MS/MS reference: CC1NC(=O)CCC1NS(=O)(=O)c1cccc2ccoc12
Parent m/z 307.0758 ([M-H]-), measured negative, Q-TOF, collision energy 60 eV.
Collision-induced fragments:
low | 133.0281
mid | 78.9742 [HNO2S-], 102.0348, 117.0341 [C8H5O-], 196.0072 [C8H6NO3S-]
high | 77.9665 [NO2S-], 132.0459
